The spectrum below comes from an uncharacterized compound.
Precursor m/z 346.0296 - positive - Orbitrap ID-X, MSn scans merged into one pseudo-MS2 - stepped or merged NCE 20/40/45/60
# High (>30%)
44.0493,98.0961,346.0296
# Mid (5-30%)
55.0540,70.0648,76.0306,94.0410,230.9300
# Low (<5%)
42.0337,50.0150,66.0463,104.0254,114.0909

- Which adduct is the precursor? [M+H]+
- Monoisotopic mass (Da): 345.0226
- Any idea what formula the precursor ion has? C13H17INO2+
- MS2 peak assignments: 230.9300 C7H4IO+, 98.0961 C6H12N+, 94.0410 C6H6O+, 76.0306 C6H4+, 44.0493 C2H6N+
- Formula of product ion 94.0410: C6H6O+
- The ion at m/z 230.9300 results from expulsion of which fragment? C6H13NO
- Molecular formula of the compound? C13H16INO2
- Sum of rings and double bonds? 6
- Anyone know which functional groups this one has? ester, tertiary amine, benzene ring, piperidine
- Structure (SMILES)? CN1CCC(OC(=O)c2ccccc2I)CC1
